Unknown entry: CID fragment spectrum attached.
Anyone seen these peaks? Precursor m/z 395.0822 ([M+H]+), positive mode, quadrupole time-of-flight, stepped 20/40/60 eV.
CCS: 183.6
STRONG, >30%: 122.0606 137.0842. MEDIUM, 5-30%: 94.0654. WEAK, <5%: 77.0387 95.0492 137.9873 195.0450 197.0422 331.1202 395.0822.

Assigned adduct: [M+H]+. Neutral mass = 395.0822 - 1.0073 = 394.0749 Da.
Entry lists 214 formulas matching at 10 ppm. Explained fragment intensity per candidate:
C16H15FN4O5S +0.5 ppm, 100%
C17H19N2O5PS -0.8 ppm, 100%
C18H19ClN2O4S -1.2 ppm, 100%
C12H14N10O2S2 +1.7 ppm, 100%
C11H18F4N4O3S2 -1.8 ppm, 100%
C12H14N10O2S2 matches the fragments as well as C18H19ClN2O4S; still, the formula is C18H19ClN2O4S (-1.2 ppm, RDBE 10).
Interpreting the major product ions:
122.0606 C7H8NO+, loss of C11H12ClNO3S
94.0654 C6H8N+, loss of C12H12ClNO4S
Record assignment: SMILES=COc1ccccc1N(C)S(=O)(=O)c1ccc(Cl)c(C(=O)N2CCC2)c1; formula=C18H19ClN2O4S
